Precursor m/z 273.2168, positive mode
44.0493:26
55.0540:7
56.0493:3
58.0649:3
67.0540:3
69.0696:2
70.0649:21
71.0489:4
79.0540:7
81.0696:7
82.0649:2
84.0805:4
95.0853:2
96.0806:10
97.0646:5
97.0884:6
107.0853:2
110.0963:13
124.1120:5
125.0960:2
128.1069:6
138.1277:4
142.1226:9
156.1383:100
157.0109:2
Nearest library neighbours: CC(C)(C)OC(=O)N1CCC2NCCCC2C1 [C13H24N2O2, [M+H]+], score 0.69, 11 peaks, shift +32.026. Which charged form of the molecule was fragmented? [M+H]+. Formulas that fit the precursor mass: C14H28N2O3 (-1.7 ppm). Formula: C14H28N2O3. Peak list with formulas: 156.1383 C9H18NO+; 70.0649 C4H8N+; 44.0493 C2H6N+. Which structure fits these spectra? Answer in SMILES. C1CCC(CC(CN)N(C)C(=O)OC(C)(C)C)CO1. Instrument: Orbitrap ID-X. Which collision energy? NCE 60%.
